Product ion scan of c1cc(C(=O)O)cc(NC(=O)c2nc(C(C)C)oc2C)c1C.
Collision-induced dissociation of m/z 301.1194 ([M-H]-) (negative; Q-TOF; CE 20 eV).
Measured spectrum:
106.0664 15
124.0765 22
150.0554 4
167.0823 8
176.0355 5
187.0878 2
214.0749 4
215.0823 2
257.1303 45
301.1205 100
